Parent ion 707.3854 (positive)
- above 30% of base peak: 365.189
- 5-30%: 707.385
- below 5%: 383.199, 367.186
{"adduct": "[2M+Na]+", "neutral_mass": "342.1977", "formula": "C17H30N2O3S", "instrument": "Bruker timsTOF Pro 2", "collision_energy": "20 eV", "ccs": "267.2"}
